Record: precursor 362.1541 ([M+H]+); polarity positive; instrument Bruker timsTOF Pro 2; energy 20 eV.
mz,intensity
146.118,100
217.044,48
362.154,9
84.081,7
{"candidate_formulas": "C18H23N3O3S (+2.2 ppm), C15H21F6NO2 (-2.3 ppm), C14H22F2N5O2P (-3.0 ppm); 77 CHNOPSFCl formulas within 10 ppm", "formula": "C18H23N3O3S", "precursor_ion": "C18H24N3O3S+", "diagnostic_ions": "84.081 = tetrahydropyridinium (piperidine type)", "smiles": "O=C(Nc1ncc(Cc2ccccc2)s1)N1CCCC(OCCO)C1"}
